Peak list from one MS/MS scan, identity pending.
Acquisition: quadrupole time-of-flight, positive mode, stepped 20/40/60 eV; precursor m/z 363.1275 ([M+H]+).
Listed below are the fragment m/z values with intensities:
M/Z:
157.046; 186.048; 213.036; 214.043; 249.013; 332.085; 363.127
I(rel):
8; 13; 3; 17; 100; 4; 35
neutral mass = 362.1197
neutral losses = CH5N (methylamine) to 332.085
formula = C19H20ClFN2O2
rdbe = 10
groups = amide, secondary amine, benzene ring, piperidine, aryl fluoride, aryl chloride
smiles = CNC1CCN(C(=O)c2cc(Cl)ccc2Oc2ccc(F)cc2)CC1
